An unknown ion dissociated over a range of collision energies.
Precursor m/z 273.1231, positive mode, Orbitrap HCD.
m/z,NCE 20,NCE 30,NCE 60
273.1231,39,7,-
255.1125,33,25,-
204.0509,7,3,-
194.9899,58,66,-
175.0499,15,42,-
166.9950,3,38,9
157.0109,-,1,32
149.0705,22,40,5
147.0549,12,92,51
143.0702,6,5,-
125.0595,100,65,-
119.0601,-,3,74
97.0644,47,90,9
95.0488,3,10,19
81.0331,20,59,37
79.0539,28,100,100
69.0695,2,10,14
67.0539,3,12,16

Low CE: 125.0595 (C7H9O2+) most intense. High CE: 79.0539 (C6H7+) most intense.
Question: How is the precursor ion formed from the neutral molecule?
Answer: [M+H]+
Question: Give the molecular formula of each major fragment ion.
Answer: 255.1125 C15H15N2O2+, 175.0499 C9H7N2O2+, 149.0705 C8H9N2O+, 147.0549 C8H7N2O+, 125.0595 C7H9O2+, 119.0601 C7H7N2+, 97.0644 C6H9O+, 95.0488 C6H7O+
Question: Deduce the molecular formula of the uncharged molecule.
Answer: C15H16N2O3
Question: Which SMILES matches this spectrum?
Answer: O=C1CN(C(=O)C2CC3CCC2O3)c2ccccc2N1
